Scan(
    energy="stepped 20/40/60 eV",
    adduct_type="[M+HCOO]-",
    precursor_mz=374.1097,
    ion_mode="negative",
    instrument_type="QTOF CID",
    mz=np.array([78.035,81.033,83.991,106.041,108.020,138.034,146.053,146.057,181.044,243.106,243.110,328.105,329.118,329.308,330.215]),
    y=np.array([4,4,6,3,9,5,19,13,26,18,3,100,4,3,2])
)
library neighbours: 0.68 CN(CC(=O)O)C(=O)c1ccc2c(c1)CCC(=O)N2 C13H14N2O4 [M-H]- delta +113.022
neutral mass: 329.1122
formula: C13H17F2N5OS
fragments: 328.105 C13H16F2N5OS-, 243.106 C10H13F2N4O-, 181.044 C8H9N2OS-, 146.053 C5H6F2N3-, 108.020 C4H2N3O-, 106.041 C5H4N3-, 83.991 C3H2NS-, 78.035 C5H4N-
smiles: c1(C(C)(CC)NC(=O)Nc2cnn(CC(F)F)c2)nccs1
